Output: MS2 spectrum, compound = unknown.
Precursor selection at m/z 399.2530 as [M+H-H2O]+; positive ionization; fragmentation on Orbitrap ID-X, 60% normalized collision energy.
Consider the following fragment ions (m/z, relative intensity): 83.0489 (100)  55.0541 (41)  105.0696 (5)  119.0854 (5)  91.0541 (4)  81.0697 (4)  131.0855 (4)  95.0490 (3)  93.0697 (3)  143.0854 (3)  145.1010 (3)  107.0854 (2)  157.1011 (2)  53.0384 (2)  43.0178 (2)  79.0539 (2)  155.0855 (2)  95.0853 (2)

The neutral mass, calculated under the [M+H-H2O]+ assumption, is 399.2530 + 17.0033 = 416.2563 Da.
A 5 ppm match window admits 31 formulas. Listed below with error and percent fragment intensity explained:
C25H36O5 0.0 ppm, 100%
C23H38F2O2S +0.6 ppm, 99%
C18H36N6O3S -1.6 ppm, 99%
C19H37N4O4P +2.5 ppm, 99%
Record: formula C25H36O5; mass accuracy 0.0 ppm; RDBE 8; chosen by fragment support.
Diagnostic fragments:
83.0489 C5H7O+, loss of C20H28O3
81.0697 C6H9+, loss of C19H26O4
55.0541 C4H7+, loss of C21H28O4
Annotated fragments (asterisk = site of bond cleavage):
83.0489 *C(=O)C=C(C)C
81.0697 *CCC=C(C)C
Annotated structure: vibsanin B (C25H36O5), CC(C)=CCCC1(C)C=CC(OC(=O)C=C(C)C)C(C)(O)C=CC(=O)C(CO)=CC1
Natural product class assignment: Terpenoids / Sesquiterpenoids
Reported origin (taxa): Viburnum odoratissimum, Viburnum suspensum
